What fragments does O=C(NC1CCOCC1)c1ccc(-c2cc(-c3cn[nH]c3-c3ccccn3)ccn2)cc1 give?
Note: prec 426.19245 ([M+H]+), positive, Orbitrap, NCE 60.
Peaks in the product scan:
s (above 30% of base peak): 271.12405, 297.11398 [C19H13N4+], 299.13040 [C19H15N4+], 325.10947 [C20H13N4O+], 342.13553 [C20H16N5O+] | m (5-30%): 296.10800, 426.19388 [C25H24N5O2+]
